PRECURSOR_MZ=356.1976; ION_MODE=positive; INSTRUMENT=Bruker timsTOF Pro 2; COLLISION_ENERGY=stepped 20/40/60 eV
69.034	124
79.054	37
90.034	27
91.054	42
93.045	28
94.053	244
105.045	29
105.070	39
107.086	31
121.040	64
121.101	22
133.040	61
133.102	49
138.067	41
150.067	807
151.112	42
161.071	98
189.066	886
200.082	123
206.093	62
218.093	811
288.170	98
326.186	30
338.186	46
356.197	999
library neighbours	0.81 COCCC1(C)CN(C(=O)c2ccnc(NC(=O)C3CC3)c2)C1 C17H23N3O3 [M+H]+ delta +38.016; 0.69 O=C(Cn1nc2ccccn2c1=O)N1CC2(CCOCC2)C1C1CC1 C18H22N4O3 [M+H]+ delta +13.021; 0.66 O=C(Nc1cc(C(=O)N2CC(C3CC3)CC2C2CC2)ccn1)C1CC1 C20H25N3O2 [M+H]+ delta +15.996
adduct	[M+H]+
neutral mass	355.1896
formula	C20H25N3O3
name	N-(4-{1-cyclopropyl-7-oxa-2-azaspiro[3.5]nonane-2-carbonyl}pyridin-2-yl)cyclopropanecarboxamide
smiles	O=C(Nc1cc(C(=O)N2CC3(CCOCC3)C2C2CC2)ccn1)C1CC1
